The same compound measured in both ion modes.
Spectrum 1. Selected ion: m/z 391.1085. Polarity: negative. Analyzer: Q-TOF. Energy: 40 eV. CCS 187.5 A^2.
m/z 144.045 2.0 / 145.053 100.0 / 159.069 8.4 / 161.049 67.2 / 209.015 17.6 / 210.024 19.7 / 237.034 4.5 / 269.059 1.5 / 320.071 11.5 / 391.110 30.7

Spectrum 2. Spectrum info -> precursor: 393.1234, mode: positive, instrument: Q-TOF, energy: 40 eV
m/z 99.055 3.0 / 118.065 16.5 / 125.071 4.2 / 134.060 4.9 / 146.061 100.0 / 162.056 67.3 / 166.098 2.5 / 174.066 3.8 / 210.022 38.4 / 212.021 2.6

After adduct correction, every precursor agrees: 392.1158 from 391.1085 as [M-H]-; 392.1161 from 393.1234 as [M+H]+.
- Which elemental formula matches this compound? C17H20N4O5S
- Formula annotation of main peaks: from the [M-H]- precursor, 320.071 C14H14N3O4S-; 237.034 C10H9N2O3S-; 210.024 C9H8NO3S-
- Annotated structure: CCc1nnc(C2CN(S(=O)(=O)c3ccc4c(c3)CCC(=O)N4)CCO2)o1
